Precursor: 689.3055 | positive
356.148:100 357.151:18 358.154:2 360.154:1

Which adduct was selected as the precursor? [2M+Na]+. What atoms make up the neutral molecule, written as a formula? C18H23NO5. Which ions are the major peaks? 356.148 C18H23NNaO5+. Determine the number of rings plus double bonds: 8. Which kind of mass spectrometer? Bruker timsTOF Pro 2. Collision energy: 40 eV. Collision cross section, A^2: 242.9.
